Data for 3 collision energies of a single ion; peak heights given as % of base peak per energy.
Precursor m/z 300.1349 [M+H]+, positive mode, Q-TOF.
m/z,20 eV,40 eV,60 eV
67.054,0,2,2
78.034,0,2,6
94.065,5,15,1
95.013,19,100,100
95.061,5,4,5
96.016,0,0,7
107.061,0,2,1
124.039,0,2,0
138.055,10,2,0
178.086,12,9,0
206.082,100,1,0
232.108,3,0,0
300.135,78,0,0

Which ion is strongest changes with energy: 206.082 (C11H12NO3+) at the low end, 95.013 (C5H3O2+) at the high end.
Q: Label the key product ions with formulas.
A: 206.082 C11H12NO3+, 178.086 C10H12NO2+, 95.013 C5H3O2+, 94.065 C6H8N+
Q: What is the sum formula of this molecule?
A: C16H17N3O3
Q: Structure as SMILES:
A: O=C(Nc1ccccn1)C1CCCN(C(=O)c2ccco2)C1
